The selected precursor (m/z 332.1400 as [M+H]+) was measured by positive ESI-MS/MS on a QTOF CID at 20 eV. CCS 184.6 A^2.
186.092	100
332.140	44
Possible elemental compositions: C11H19FN7O2P (+1.6 ppm), C20H17N3O2 (+2.0 ppm), C19H22ClNO2 (-3.6 ppm), C15H23FNO4P (-6.5 ppm), C9H19F2N5O6 (+7.2 ppm); 55 CHNOPSFCl formulas within 10 ppm. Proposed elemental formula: C20H17N3O2. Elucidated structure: Cc1ccc(-c2nc(CCNC(=O)c3cccc(C#N)c3)co2)cc1.
